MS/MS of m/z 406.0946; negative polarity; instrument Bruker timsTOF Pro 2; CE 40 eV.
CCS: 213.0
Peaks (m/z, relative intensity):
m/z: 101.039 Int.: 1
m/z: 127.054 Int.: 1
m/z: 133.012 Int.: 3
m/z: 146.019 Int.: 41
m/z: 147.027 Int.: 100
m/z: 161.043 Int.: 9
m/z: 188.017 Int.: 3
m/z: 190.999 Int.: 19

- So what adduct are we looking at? [M-H]-
- Based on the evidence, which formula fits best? C23H21NO2S2
- Sum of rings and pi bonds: 14
- Predicted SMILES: CC(NC(=O)c1sc2ccccc2c1CS(C)=O)c1ccc2ccccc2c1
